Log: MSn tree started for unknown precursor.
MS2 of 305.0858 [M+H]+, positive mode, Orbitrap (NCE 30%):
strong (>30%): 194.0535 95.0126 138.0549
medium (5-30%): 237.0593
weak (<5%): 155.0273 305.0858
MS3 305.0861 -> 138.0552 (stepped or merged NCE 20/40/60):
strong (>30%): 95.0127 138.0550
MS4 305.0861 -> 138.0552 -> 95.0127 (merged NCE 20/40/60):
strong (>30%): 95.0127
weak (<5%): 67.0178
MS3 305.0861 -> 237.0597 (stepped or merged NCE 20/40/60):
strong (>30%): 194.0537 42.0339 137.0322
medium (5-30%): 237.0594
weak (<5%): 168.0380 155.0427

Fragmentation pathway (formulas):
C11H12F3N4O3+ -(C4H4F3N3O)-> C7H8NO2+ -(C2H5N)-> C5H3O2+
C11H12F3N4O3+ -(C4H4O)-> C7H8F3N4O2+
formula: C11H11F3N4O3
smiles: Cn1c(C(F)(F)F)nn(CCNC(=O)c2ccco2)c1=O
